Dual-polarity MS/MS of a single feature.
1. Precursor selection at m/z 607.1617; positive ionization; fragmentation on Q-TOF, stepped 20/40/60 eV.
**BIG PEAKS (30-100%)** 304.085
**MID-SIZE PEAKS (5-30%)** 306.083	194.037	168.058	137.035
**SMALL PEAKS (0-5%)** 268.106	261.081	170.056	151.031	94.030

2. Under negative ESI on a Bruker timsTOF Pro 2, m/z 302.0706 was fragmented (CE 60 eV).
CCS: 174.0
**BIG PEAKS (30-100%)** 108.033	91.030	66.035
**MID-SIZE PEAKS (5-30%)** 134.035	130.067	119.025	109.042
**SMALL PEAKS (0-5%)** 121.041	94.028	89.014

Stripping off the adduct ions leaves 303.0772 from 607.1617 as [2M+H]+, 303.0779 from 302.0706 as [M-H]-.
Question: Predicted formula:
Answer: C15H14ClN3O2
Question: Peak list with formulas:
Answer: from the [M-H]- precursor, 134.035 C6H4N3O-, 130.067 C9H8N-, 119.025 C6H3N2O-, 91.030 C5H3N2-, 66.035 C4H4N-
Question: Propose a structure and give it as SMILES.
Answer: NC(=O)c1c[nH]c(C(=O)N2CCc3c(Cl)cccc3C2)c1
